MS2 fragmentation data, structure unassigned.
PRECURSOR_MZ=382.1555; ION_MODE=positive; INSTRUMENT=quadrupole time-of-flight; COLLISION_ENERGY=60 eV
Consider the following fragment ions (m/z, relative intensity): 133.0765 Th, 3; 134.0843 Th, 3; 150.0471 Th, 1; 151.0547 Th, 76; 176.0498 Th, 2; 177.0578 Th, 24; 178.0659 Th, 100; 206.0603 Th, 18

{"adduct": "[M+H]+", "precursor_ion": "C24H20N3O2+", "fragments": "178.0659 C13H8N+, 177.0578 C13H7N+, 151.0547 C12H7+", "formula": "C24H19N3O2", "rdbe": "17", "groups": "amide, nitrile, benzene ring", "smiles": "N1(C(C)=O)CCc2cc(NC(=O)c3ccccc3-c3ccccc3C#N)ccc21"}
